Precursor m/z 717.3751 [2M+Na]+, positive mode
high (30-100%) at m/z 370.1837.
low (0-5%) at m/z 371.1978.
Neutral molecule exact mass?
347.1933
Anyone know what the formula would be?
C15H24F3N5O
Instrument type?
Bruker timsTOF Pro 2
Which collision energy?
40 eV
Collision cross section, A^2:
259.9
